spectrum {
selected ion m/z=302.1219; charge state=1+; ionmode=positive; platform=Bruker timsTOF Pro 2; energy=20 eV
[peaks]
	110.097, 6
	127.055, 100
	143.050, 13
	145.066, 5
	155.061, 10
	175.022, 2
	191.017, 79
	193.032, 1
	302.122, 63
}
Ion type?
[M+H-H2O]+
Which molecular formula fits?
C17H21NO3S
Which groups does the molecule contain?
alcohol; sulfonamide; benzene ring; pyrrolidine
What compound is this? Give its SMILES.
CC(C)(O)C1CCCN1S(=O)(=O)c1cccc2ccccc12
Identified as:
2-[1-(naphthalene-1-sulfonyl)pyrrolidin-2-yl]propan-2-ol
